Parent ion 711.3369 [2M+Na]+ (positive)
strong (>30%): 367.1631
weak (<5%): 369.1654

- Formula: C19H24N2O4
- MS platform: Bruker timsTOF Pro 2
- Collision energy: 20/40/60 eV combined
- Collision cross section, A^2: 266.1
